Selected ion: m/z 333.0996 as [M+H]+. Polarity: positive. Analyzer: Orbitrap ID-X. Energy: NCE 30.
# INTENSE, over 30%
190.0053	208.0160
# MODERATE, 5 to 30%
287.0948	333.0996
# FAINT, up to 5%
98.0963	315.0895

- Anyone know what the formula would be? C17H17ClN2O3
- Assign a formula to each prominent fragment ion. 287.0948 C16H16ClN2O+; 190.0053 C10H5ClNO+; 98.0963 C6H12N+
- Molecular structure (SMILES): CC1(C(=O)O)CCCN(C(=O)c2ccc(Cl)c3cccnc23)C1
